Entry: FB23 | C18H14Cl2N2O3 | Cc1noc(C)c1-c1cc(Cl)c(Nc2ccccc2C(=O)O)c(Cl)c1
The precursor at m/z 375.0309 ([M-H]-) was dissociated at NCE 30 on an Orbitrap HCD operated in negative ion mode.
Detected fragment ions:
#1 mz 44.998 intens 131 <CHO2->
#2 mz 226.042 intens 578
#3 mz 252.045 intens 152
#4 mz 254.037 intens 565
#5 mz 262.018 intens 164
#6 mz 262.050 intens 318
#7 mz 275.081 intens 77 <C17H11N2O2->
#8 mz 280.040 intens 148 <C16H9ClN2O->
#9 mz 295.063 intens 92 <C17H12ClN2O->
#10 mz 298.026 intens 999
#11 mz 303.077 intens 185 <C18H11N2O3->
#12 mz 324.029 intens 216 <C17H9ClN2O3->
#13 mz 334.003 intens 173
#14 mz 339.052 intens 438 <C18H12ClN2O3->
#15 mz 360.005 intens 122 <C17H10Cl2N2O3->
#16 mz 375.030 intens 183 <C18H13Cl2N2O3->
